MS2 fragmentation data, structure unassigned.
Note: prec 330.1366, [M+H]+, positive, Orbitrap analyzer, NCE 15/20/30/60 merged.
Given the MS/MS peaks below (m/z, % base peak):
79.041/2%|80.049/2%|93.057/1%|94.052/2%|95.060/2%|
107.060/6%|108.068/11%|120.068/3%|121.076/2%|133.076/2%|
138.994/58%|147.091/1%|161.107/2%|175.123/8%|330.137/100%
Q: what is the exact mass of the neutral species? 329.1295. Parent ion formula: C18H21ClN3O+. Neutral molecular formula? C18H20ClN3O. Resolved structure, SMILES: O=C(NCC1CCN(c2ccncc2)CC1)c1ccccc1Cl.
